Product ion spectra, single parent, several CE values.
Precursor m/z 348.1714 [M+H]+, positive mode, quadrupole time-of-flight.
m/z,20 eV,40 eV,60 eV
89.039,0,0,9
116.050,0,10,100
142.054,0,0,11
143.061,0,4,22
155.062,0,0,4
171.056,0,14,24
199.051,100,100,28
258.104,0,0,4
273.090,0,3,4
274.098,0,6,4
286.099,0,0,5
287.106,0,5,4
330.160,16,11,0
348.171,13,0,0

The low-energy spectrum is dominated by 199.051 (C11H7N2O2+), the high-energy spectrum by 116.050 (C8H6N+).
1. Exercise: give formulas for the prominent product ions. 330.160 C21H20N3O+, 199.051 C11H7N2O2+, 171.056 C10H7N2O+, 143.061 C9H7N2+, 142.054 C9H6N2+, 116.050 C8H6N+
2. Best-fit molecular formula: C21H21N3O2
3. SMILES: c1(=O)[nH]c(-c2ccccn2)ccc1C(=O)Nc1ccc(CCCC)cc1
